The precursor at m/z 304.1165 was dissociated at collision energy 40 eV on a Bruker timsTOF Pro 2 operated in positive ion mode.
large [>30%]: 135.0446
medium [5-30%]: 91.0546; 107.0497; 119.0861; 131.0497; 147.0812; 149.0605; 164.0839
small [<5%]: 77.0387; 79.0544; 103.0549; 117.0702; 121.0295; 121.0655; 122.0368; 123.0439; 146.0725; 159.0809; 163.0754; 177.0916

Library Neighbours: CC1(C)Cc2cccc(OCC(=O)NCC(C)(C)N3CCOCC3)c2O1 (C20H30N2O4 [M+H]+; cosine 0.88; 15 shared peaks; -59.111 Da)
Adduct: [M+H]+
Formula: C14H16F3NO3
Precursor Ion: C14H17F3NO3+
Fragments: 135.0446 C8H7O2+; 131.0497 C9H7O+; 123.0439 C7H7O2+; 122.0368 C7H6O2+; 119.0861 C9H11+; 107.0497 C7H7O+; 91.0546 C7H7+; 77.0387 C6H5+
Smiles: CC1(C)Cc2cccc(OCC(=O)NCC(F)(F)F)c2O1
